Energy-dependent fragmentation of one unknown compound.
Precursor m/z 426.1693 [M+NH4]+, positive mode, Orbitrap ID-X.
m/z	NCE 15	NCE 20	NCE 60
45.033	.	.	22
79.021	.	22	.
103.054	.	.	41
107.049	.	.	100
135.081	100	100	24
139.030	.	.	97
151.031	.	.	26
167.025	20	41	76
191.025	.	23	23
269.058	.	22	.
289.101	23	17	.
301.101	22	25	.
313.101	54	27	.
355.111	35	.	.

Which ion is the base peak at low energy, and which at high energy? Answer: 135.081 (C9H11O+) and 107.049 (C7H7O+), respectively.
1. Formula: C21H25ClO6
2. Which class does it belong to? Organic oxygen compounds > Organooxygen compounds > Carbohydrates and carbohydrate conjugates
3. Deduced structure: CCOc1ccc(Cc2cc(C3OC(CO)C(O)C(O)C3O)ccc2Cl)cc1
4. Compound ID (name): Dapagliflozin
